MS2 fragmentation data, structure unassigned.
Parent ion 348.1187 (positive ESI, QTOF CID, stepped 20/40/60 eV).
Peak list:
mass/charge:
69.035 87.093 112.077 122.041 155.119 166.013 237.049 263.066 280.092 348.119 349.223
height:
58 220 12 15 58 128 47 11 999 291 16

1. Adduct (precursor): [M+H]+
2. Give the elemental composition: C17H18FN3O2S
3. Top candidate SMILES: N#Cc1ccc(SCC(=O)N2CCN(C(=O)C3CC3)CC2)c(F)c1
